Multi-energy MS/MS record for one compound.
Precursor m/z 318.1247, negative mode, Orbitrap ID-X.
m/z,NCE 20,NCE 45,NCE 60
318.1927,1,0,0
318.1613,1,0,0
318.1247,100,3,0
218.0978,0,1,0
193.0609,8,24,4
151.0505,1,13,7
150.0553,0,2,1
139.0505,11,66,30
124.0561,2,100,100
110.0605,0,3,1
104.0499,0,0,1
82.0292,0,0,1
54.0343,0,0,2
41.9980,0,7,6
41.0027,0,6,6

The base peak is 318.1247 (C16H17FN3O3-) when the collision energy is low and 124.0561 (C7H7FN-) when it is high.
Question: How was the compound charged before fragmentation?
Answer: [M-H]-
Question: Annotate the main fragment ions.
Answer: 193.0609 C9H9N2O3-; 151.0505 C7H7N2O2-; 139.0505 C6H7N2O2-; 124.0561 C7H7FN-
Question: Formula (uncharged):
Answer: C16H18FN3O3
Question: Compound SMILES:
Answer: C(=O)(CCc1c(C)[nH]c(=O)n(C)c1=O)Nc1ccc(C)c(F)c1
